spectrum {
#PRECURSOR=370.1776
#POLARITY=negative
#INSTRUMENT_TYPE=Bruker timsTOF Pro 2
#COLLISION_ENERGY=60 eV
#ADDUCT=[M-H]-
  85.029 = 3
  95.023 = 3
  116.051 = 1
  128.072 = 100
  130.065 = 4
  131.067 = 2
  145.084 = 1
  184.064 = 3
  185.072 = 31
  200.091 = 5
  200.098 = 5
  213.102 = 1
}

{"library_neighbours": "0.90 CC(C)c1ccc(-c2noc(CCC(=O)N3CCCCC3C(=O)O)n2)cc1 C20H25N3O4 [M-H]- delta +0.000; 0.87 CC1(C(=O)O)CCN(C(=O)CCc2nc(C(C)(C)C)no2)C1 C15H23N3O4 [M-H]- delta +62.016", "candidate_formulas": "C20H25N3O4 (+1.0 ppm), C14H31Cl2N5O2 (-1.6 ppm), C11H30N7O3PS (-5.3 ppm), C13H30N3O7P (+7.4 ppm), C16H35ClNO2PS (+9.2 ppm); 61 CHNOPSFCl formulas within 10 ppm", "formula": "C20H25N3O4", "groups": "carboxylic acid, amide, benzene ring, pyrrolidine", "smiles": "c1cc(C(C)C)ccc1-c1noc(CCC(=O)N2CCC(C)(C(=O)O)C2)n1", "name": "3-methyl-1-(3-{3-[4-(propan-2-yl)phenyl]-1,2,4-oxadiazol-5-yl}propanoyl)pyrrolidine-3-carboxylic acid"}
